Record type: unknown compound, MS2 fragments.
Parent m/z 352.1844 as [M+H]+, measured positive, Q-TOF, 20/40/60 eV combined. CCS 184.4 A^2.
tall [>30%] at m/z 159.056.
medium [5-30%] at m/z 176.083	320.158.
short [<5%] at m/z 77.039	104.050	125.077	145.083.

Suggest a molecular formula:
C18H23F2N3O2
Top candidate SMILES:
COC1(CNC(=O)c2nn(C)c3ccccc23)CCC(C(F)F)CC1
Library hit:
N-{[4-(difluoromethyl)-1-methoxycyclohexyl]methyl}-1-methyl-1H-indazole-3-carboxamide
